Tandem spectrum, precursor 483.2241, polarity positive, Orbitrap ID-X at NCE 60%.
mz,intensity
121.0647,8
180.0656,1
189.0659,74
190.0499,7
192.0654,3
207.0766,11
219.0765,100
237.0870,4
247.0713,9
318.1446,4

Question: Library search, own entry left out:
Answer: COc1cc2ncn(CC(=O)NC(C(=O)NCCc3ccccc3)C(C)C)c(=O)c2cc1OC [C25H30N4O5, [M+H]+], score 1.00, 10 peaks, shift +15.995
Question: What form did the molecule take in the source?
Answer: [M+H]+
Question: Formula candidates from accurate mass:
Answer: C25H30N4O6 (+0.6 ppm), C18H35F5N4OS2 (-0.9 ppm), C17H31F5N4O6 (+0.9 ppm), C20H30F4N4O5 (+3.3 ppm), C23H27FN8O3 (-4.5 ppm); 121 CHNOPSFCl formulas within 5 ppm
Question: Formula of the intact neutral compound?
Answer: C25H30N4O6
Question: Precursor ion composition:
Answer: C25H31N4O6+
Question: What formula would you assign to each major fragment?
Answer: 247.0713 C12H11N2O4+, 219.0765 C11H11N2O3+, 207.0766 C10H11N2O3+, 189.0659 C10H9N2O2+, 121.0647 C8H9O+
Question: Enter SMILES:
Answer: COc1cc2ncn(CC(=O)NC(C(=O)NCCc3ccc(O)cc3)C(C)C)c(=O)c2cc1OC
